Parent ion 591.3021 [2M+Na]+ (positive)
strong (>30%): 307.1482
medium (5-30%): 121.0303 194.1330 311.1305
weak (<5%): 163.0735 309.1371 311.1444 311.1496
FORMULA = C14H24N2O2S
RDBE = 4
SMILES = CCN1CC(C(=O)NCCSC2CCCC2)CC1=O
INSTRUMENT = Bruker timsTOF Pro 2
COLLISION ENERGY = 60 eV
CCS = 251.0
